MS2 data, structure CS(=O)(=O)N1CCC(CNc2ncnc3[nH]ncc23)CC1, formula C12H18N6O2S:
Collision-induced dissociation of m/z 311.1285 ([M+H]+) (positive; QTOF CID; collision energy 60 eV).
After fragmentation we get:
m/z (Th)   INTENSITY
136.0623   100
98.0968    59
120.0437   51
176.0936   38
148.0618   31
119.0357   30
149.0691   29
96.0814    24
109.0510   22
82.0654    21
97.0884    20
160.0620   17
68.0503    12
108.0436   11
93.0324    9
174.0772   9
122.0270   8
70.0653    7
188.0918   7
135.0540   6
Collision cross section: 167.0
